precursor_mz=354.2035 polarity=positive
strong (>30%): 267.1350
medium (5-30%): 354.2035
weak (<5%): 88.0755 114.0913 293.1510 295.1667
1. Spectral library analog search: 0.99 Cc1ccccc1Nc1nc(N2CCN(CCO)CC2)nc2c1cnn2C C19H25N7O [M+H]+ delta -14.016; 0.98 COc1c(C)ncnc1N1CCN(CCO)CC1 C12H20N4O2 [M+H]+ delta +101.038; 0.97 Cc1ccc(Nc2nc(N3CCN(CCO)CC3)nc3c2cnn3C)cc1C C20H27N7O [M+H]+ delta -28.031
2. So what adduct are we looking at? [M+H]+
3. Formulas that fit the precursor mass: C18H23N7O (-0.5 ppm), C18H31N3S2 (+0.8 ppm), C15H32FN3OS2 (-2.4 ppm), C17H27N3O5 (+3.3 ppm); 18 CHNOPSFCl formulas within 5 ppm
4. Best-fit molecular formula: C18H23N7O
5. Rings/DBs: 11
6. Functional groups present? alcohol; tertiary amine; aniline nitrogen; benzene ring; piperazine; pyrazole; pyrimidine
7. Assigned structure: c1cccc(Nc2nc(N3CCN(CCO)CC3)nc3c2cnn3C)c1
8. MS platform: Orbitrap ID-X
9. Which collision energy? NCE 30
